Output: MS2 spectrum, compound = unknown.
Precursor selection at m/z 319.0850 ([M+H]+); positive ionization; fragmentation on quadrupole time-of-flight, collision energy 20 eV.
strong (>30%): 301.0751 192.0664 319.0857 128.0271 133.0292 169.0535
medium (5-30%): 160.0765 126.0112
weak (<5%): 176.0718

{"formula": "C16H15ClN2O3", "smiles": "O=C(O)c1cccc2c1OCCN(Cc1cncc(Cl)c1)C2"}
